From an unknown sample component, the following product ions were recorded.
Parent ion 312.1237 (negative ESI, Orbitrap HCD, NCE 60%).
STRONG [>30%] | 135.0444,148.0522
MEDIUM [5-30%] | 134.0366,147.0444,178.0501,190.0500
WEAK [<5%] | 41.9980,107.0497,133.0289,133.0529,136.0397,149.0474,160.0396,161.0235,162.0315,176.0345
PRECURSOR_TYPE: [M-H]-. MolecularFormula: C18H19NO4. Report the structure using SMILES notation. COc1ccc(CCNC(=O)C=Cc2ccc(O)c(O)c2)cc1. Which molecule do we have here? N-Caffeoyl O-methyltyramine.
